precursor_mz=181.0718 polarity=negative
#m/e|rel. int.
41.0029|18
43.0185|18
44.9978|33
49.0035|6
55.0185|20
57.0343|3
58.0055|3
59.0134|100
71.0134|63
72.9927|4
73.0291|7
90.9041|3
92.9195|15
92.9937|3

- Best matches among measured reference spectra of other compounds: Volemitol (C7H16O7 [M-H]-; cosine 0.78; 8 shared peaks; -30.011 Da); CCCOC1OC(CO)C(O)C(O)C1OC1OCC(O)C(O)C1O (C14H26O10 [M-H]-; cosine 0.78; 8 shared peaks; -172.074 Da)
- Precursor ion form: [M-H]-
- Candidate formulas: C6H14O6 (+0.2 ppm)
- Candidate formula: C6H14O6
- Instrument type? Orbitrap ID-X
- Which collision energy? NCE 60%
